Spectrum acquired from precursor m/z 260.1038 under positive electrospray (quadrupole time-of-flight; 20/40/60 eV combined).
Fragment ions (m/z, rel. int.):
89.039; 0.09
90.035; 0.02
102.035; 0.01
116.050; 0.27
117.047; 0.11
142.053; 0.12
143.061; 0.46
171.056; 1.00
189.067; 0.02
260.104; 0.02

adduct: [M+H]+
neutral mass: 259.0957
precursor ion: C13H14N3O3+
fragments: 171.056 C10H7N2O+; 143.061 C9H7N2+; 116.050 C8H6N+
formula: C13H13N3O3
rdbe: 9
groups: carboxylic acid; amide; benzene ring; pyrazole
smiles: c1ccn(-c2cccc(C(=O)NC(C)C(=O)O)c2)n1
